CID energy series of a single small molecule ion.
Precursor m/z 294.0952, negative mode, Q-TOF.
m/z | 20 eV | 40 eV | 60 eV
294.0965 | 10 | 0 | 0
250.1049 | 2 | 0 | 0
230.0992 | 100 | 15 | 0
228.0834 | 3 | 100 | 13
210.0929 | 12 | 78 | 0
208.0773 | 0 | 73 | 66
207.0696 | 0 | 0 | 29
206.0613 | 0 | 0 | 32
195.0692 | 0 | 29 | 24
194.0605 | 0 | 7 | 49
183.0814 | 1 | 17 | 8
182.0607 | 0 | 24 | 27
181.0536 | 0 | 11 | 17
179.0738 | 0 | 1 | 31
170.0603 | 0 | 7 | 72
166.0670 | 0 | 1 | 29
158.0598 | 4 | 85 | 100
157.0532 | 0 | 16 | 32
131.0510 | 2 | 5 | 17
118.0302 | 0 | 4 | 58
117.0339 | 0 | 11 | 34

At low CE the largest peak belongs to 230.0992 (C14H13FNO-); by high CE, 158.0598 (C10H8NO-) is largest.
What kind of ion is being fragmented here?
[M-H]-
Formula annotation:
C15H15F2NO3
Name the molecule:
1-[(1-benzofuran-3-yl)methyl]-3,3-difluoropiperidine-4-carboxylic acid
Annotation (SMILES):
O=C(O)C1CCN(Cc2coc3ccccc23)CC1(F)F
